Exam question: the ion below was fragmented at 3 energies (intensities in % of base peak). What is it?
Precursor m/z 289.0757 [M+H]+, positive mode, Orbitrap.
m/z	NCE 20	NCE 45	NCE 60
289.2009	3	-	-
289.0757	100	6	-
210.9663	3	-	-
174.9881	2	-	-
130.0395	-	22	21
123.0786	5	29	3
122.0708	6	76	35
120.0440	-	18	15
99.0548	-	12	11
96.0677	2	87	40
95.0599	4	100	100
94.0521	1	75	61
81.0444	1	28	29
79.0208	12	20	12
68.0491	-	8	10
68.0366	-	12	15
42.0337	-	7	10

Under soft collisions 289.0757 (C13H13N4O2S+) leads; under hard collisions 95.0599 (C5H7N2+) leads.
fragments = 123.0786 C6H9N3+; 122.0708 C6H8N3+; 96.0677 C5H8N2+; 95.0599 C5H7N2+; 94.0521 C5H6N2+; 81.0444 C4H5N2+; 68.0366 C3H4N2+
formula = C13H12N4O2S
smiles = N#Cc1ccc(S(=O)(=O)N2CCn3nccc3C2)cc1
